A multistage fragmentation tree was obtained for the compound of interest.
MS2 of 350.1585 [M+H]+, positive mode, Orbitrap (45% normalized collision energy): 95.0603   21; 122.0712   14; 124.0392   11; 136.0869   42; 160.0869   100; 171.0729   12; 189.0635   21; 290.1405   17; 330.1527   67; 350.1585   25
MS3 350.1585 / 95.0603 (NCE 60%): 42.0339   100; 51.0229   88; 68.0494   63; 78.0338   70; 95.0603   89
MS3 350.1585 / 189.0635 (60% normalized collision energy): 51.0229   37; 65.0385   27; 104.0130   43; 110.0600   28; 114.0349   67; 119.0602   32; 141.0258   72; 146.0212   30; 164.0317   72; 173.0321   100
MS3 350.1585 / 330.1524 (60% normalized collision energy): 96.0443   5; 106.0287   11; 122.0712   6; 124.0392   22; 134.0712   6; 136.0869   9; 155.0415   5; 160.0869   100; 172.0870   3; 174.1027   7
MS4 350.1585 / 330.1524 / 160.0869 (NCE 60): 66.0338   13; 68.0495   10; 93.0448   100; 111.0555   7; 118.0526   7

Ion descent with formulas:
C17H19F3N5+, minus C12H12F3N3 gives C5H7N2+
C17H19F3N5+, minus C9H11N3 gives C8H8F3N2+
C17H19F3N5+, minus FH gives C17H18F2N5+, minus C8H8F2N2 gives C9H10N3+
Provide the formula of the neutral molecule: C17H18F3N5
Suggested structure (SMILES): FC(F)(F)c1ccc(N2CC3CN(c4nccc(C)n4)CC3C2)cn1
